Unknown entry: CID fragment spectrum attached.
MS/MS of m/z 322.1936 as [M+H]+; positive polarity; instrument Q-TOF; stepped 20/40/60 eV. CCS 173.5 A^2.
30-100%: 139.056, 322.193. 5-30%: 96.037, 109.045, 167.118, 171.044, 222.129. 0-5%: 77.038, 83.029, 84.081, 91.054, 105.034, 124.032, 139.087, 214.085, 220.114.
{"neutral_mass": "321.1853", "fragments": "222.129 C13H17FNO+; 167.118 C9H15N2O+; 139.056 C8H8FO+; 109.045 C7H6F+; 96.037 C6H5F+", "diagnostic_ions": "109.045 = fluorobenzyl; 91.054 = benzyl/tropylium; 84.081 = tetrahydropyridinium (piperidine type); 77.038 = phenyl", "formula": "C17H24FN3O2", "rdbe": "7", "smiles": "COc1cccc(CN2CCC(N3CCCNC3=O)CC2)c1F"}
